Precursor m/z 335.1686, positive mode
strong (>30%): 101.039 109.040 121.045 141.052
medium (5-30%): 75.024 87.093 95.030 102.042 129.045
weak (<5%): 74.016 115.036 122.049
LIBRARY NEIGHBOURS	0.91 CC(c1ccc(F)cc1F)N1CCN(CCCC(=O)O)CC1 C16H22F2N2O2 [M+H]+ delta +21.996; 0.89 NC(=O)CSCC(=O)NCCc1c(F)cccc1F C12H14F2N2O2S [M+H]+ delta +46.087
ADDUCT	[M+H]+
FORMULA	C17H20F2N4O
PRECURSOR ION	C17H21F2N4O+
FRAGMENTS	141.052 C8H7F2+; 121.045 C8H6F+; 115.036 C6H5F2+; 109.040 C5H5N2O+; 87.093 C4H11N2+
SMILES	Cc1[nH]ncc1C(=O)N1CCN(C(C)c2ccc(F)cc2F)CC1
INSTRUMENT	Bruker timsTOF Pro 2
COLLISION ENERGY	60 eV
CCS	180.5
